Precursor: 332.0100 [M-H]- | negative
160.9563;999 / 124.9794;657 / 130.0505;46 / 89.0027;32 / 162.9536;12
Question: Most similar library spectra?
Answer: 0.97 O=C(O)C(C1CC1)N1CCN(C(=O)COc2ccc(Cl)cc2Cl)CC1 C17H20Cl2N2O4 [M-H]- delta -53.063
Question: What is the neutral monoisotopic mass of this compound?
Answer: 333.0171
Question: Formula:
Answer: C13H13Cl2NO5
Question: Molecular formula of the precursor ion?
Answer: C13H12Cl2NO5-
Question: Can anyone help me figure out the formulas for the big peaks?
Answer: 160.9563 C6H3Cl2O-; 130.0505 C5H8NO3-; 124.9794 C6H2ClO-; 89.0027 C6HO-
Question: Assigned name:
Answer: 4-[2-(3,4-dichlorophenoxy)acetyl]morpholine-2-carboxylic acid
Question: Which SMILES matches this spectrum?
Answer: O=C(O)C1CN(C(=O)COc2ccc(Cl)c(Cl)c2)CCO1
Question: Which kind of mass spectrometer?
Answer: Bruker timsTOF Pro 2
Question: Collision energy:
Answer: 60 eV
Question: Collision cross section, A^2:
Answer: 170.9
